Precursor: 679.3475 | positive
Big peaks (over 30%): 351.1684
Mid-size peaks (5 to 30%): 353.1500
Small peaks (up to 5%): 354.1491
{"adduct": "[2M+Na]+", "neutral_mass": "328.1787", "formula": "C19H24N2O3", "instrument": "Bruker timsTOF Pro 2", "collision_energy": "20/40/60 eV combined", "ccs": "253.0"}
